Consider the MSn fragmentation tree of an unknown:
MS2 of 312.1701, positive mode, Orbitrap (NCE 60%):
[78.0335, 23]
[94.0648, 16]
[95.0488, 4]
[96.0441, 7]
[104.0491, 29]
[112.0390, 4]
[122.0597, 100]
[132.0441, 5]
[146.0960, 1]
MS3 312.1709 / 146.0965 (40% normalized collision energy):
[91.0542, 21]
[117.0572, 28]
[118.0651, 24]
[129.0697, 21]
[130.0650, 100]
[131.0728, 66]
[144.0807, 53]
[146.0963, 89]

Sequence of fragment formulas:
C18H22N3O2+, minus C8H10N2O2 gives C10H12N+
How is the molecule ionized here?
[M+H]+
Neutral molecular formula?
C18H21N3O2
Which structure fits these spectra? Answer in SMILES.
CCOc1cccnc1C(=O)N1CCC(Cc2ccncc2)C1
